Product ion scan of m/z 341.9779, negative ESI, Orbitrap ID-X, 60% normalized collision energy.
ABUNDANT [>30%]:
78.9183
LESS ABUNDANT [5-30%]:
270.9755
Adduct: [M-H]-
Neutral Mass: 342.9844
Formula: C16H10BrNO3
Fragments: 270.9755 C14H8BrO-, 78.9183 Br-
Smiles: O=C1NC(=O)C(c2ccc(-c3ccc(Br)cc3)cc2)=C1O
